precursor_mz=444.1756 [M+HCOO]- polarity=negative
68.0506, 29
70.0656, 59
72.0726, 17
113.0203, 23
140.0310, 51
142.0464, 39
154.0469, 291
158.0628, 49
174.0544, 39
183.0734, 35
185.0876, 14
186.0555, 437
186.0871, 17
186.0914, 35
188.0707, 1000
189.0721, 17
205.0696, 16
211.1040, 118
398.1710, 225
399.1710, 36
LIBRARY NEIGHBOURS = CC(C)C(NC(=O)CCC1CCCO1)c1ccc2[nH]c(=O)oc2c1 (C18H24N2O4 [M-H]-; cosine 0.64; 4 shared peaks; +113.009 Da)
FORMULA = C22H23F2N3O2
SMILES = CN1CC(C(=O)N2CCCN(c3ccc(F)c(F)c3)CC2)c2ccccc2C1=O
INSTRUMENT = Bruker timsTOF Pro 2
COLLISION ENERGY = 40 eV
CCS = 201.5
